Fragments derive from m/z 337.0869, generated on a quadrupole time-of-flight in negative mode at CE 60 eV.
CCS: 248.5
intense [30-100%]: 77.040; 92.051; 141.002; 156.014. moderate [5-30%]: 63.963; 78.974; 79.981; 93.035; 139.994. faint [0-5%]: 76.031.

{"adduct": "[M-H]-", "neutral_mass": "338.0936", "precursor_ion": "C15H17N2O5S-", "formula": "C15H18N2O5S", "smiles": "CC1=CCCN(C(=O)CNS(=O)(=O)c2ccc(C(=O)O)cc2)C1"}
